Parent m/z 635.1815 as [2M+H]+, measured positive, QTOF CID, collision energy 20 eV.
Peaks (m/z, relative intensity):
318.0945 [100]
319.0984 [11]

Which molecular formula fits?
C14H14F3NO4
Assign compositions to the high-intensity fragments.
318.0945 C14H15F3NO4+
